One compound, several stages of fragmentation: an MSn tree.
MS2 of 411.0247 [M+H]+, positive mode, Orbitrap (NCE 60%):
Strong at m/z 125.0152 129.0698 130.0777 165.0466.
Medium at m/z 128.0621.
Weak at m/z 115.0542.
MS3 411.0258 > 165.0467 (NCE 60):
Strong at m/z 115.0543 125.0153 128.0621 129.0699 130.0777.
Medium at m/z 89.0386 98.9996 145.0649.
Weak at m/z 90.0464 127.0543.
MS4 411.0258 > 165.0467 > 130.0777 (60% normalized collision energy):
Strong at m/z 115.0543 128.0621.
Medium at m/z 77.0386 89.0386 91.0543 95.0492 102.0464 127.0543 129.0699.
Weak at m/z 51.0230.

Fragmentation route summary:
C19H18Cl3N2S+ -(C9H8Cl2N2S)-> C10H10Cl+ -(Cl)-> C10H10+
Give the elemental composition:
C19H17Cl3N2S
State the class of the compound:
Phenylbutylamines
Name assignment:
Butoconazole
Resolved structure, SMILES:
Clc1ccc(CCC(Cn2ccnc2)Sc2c(Cl)cccc2Cl)cc1
